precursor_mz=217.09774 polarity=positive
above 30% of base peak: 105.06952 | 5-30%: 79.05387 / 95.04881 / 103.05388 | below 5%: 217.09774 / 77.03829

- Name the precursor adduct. [M+H]+
- Give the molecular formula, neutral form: C12H12N2O2
- Best-matching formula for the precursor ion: C12H13N2O2+
- Peak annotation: 105.06952 C8H9+, 103.05388 C8H7+, 79.05387 C6H7+
- Top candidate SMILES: Cc1cccc(Cn2cc(C(=O)O)cn2)c1
- Instrument: Orbitrap ID-X
- Collision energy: NCE 15/20/60 merged
